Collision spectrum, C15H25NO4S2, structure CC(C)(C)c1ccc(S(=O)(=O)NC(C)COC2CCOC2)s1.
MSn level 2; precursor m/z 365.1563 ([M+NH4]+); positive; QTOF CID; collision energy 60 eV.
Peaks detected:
71.050: 9 / 77.039: 14 / 79.055: 14 / 85.011: 3 / 91.055: 40 / 93.070: 19 / 95.086: 9 / 97.011: 6 / 99.028: 10 / 103.054: 8 / 105.071: 32 / 106.079: 22 / 111.026: 14 / 112.035: 7 / 123.027: 3 / 124.036: 7 / 127.058: 100 / 139.057: 4 / 203.020: 14
Collision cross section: 270.4
